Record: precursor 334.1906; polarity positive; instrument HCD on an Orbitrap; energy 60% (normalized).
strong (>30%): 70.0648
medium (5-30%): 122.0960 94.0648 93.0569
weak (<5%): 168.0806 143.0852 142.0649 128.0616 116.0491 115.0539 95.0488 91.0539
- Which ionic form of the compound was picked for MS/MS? [M+H]+
- Anyone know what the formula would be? C21H23N3O
- Please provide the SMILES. c1cc(CC)ccc1NC(=O)N1CCCC1C(C#N)c1ccccc1
